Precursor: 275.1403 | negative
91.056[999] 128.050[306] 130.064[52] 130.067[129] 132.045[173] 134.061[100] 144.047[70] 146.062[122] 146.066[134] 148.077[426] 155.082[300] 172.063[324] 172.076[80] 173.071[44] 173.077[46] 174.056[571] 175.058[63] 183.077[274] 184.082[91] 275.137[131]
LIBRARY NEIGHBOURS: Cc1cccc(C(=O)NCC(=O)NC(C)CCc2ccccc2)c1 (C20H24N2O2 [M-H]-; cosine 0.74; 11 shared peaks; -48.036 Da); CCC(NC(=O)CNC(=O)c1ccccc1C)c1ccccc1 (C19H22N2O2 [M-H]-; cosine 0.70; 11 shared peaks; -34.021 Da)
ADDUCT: [M-H]-
NEUTRAL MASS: 276.1474
FORMULA: C15H20N2O3
SMILES: N(CC(=O)NC1CCCOC1)C(=O)c1ccccc1C
INSTRUMENT: Bruker timsTOF Pro 2
COLLISION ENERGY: 40 eV
CCS: 170.4
